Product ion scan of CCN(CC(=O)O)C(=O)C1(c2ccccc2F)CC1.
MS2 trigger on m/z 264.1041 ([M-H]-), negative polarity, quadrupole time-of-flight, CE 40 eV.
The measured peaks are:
75.024: I = 34
95.030: I = 100
102.034: I = 35
115.055: I = 11
149.028: I = 12
150.036: I = 7
168.045: I = 14
170.062: I = 16
